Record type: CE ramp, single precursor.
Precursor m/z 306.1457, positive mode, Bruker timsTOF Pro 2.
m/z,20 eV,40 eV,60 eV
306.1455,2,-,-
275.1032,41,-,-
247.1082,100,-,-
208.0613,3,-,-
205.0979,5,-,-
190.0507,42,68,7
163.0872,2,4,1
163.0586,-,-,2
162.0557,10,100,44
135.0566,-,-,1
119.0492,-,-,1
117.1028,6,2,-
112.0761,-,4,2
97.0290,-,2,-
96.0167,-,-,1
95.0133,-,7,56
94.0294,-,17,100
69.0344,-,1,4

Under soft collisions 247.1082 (C13H15N2O3+) leads; under hard collisions 94.0294 (C5H4NO+) leads.
adduct	[M+H]+
fragments	275.1032 C14H15N2O4+; 247.1082 C13H15N2O3+; 190.0507 C10H8NO3+; 162.0557 C9H8NO2+; 95.0133 C5H3O2+; 94.0294 C5H4NO+
formula	C15H19N3O4
smiles	n1c(-c2ccco2)oc(C)c1CC(=O)N(CC)CC(=O)NC
